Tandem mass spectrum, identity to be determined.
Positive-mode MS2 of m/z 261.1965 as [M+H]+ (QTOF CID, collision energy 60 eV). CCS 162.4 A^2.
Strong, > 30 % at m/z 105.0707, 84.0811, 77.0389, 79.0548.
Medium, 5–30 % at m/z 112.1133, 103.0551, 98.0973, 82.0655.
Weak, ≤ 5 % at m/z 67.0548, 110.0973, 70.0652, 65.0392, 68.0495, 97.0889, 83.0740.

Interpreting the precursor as [M+H]+ gives M = 261.1965 - 1.0073, i.e. 260.1892 Da.
Of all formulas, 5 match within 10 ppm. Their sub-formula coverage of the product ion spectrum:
C16H24N2O +1.4 ppm, 98%
C13H25FN2O2 -3.0 ppm, 36%
C14H29O2P -5.0 ppm, 1%
C9H21FN8 +7.3 ppm, 46%
The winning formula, C16H24N2O, shows a +1.4 ppm deviation and RDBE 6.
Fragments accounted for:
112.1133 C7H14N+, loss of C9H11NO
105.0707 C8H9+, loss of C8H16N2O
103.0551 C8H7+, loss of C8H18N2O
98.0973 C6H12N+, loss of C10H13NO
84.0811 C5H10N+, loss of C11H15NO
79.0548 C6H7+, loss of C10H18N2O
77.0389 C6H5+, loss of C10H20N2O; phenyl
Structural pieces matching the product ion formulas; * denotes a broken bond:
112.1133 *CC1CCCN1CC
105.0707 *Cc1ccccc1C
103.0551 *Cc1ccccc1C
98.0973 *C1CCCN1CC
The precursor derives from N-[(1-ethylpyrrolidin-2-yl)methyl]-2-(2-methylphenyl)acetamide (C16H24N2O), SMILES CCN1CCCC1CNC(=O)Cc1ccccc1C.
